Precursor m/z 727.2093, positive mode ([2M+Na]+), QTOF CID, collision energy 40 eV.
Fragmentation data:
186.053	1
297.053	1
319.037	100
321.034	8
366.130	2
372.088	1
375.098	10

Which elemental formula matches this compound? C16H20N2O5S
SMILES: COc1cc(OC)cc(-c2nnc(SCC(=O)OC(C)(C)C)o2)c1
